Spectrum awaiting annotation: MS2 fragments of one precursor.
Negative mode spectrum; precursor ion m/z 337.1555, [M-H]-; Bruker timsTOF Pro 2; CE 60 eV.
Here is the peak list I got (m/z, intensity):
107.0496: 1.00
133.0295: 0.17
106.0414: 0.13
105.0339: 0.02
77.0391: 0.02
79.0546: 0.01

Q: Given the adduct [M-H]-, what is the neutral mass? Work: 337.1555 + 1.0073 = 338.1628 Da.
45 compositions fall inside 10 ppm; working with C20H22N2O3 (-0.8 ppm; RDBE 11).
Fragment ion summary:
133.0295 C8H5O2-, loss of C12H16N2O
107.0496 C7H7O-, loss of C13H14N2O2
106.0414 C7H6O-, loss of C13H15N2O2
Substructure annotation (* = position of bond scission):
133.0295 *C(=O)Cc1ccccc1O
107.0496 *Cc1ccccc1O
106.0414 *Cc1ccccc1O
Conclusion: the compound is O=C(Cc1ccccc1O)NCC1CC(=O)N(Cc2ccccc2)C1, formula C20H22N2O3.
